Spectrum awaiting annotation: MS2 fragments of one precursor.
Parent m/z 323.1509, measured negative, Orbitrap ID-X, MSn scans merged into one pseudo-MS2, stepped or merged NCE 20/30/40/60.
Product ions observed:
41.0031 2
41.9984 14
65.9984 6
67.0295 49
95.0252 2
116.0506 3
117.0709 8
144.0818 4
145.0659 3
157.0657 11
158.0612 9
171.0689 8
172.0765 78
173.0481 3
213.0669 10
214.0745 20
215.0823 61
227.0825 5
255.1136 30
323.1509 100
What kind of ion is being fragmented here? [M-H]-. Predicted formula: C18H20N4O2. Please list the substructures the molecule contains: amide; benzene ring; imidazole. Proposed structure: Cc1ccc(-c2cc(CC(=O)NCCCn3ccnc3)no2)cc1.
